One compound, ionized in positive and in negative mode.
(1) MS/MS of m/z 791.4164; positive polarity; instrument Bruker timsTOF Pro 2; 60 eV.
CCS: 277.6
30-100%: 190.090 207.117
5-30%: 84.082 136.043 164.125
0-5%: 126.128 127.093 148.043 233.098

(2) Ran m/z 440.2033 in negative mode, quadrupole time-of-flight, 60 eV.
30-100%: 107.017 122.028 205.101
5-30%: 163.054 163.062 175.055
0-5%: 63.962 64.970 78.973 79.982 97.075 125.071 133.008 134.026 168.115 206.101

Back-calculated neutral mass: 395.2046 from 791.4164 as [2M+H]+; 395.2051 from 440.2033 as [M+HCOO]-.
Q: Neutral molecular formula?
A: C17H31F2N3O3S
Q: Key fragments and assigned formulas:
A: from the [M+HCOO]- precursor, 205.101 C8H17N2O2S-; 175.055 C6H11N2O2S-; 163.054 C5H11N2O2S-; 122.028 C3H8NO2S-; 107.017 C3H7O2S-
Q: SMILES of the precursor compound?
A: C(CC)S(=O)(=O)N1CCC(NC(=O)NC(C)C2CCC(F)(F)CC2)CC1
